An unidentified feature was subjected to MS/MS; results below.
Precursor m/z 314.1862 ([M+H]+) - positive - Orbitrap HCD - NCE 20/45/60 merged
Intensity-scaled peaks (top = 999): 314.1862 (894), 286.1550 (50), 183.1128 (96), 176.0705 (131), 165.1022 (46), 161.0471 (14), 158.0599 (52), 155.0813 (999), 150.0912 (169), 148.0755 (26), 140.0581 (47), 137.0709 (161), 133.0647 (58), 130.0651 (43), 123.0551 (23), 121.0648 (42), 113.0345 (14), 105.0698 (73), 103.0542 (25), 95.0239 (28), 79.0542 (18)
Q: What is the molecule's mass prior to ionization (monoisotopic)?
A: 313.1790
Q: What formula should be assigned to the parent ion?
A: C18H24N3O2+
Q: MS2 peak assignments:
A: 286.1550 C16H20N3O2+; 176.0705 C10H10NO2+; 165.1022 C9H13N2O+; 158.0599 C10H8NO+; 150.0912 C9H12NO+; 137.0709 C7H9N2O+; 133.0647 C9H9O+; 105.0698 C8H9+
Q: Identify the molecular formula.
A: C18H23N3O2
Q: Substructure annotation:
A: amide, phenol, benzene ring, pyrazole
Q: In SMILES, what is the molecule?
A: CCn1nc(C(C)C)cc1C(=O)N1CCc2ccc(O)cc2C1
